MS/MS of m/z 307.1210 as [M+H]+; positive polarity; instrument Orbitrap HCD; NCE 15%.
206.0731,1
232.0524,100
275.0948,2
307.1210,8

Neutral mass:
306.1135
Provide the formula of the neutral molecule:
C16H19ClN2O2
Write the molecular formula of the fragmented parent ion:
C16H20ClN2O2+
Assigned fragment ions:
232.0524 C13H11ClNO+
Which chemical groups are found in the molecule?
amide, methoxy, benzene ring, aryl chloride
Write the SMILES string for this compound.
CCn1cc(-c2ccc(Cl)cc2)cc1C(=O)NCCOC
